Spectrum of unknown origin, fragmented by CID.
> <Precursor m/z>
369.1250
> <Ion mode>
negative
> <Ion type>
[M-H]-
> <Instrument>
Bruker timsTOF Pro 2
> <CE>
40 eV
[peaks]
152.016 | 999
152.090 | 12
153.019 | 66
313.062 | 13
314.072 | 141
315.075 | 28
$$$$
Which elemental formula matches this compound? C20H19FN2O4. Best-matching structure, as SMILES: O=C(Nc1cc(F)ccc1OCC1CC1)c1cccc(N2CCOC2=O)c1. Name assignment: N-[2-(cyclopropylmethoxy)-5-fluorophenyl]-3-(2-oxo-1,3-oxazolidin-3-yl)benzamide.
